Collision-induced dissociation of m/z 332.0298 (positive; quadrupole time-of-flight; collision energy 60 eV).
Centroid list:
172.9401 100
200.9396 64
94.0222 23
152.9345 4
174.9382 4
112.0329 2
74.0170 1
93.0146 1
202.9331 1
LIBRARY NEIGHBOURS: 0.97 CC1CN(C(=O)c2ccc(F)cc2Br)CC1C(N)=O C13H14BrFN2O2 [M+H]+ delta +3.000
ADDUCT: [M+H]+
FORMULA: C13H15BrFNO3
FRAGMENTS: 172.9401 C6H3BrF+; 94.0222 C6H3F+
SMILES: CCC(C)(NC(=O)c1cc(F)ccc1Br)C(=O)OC
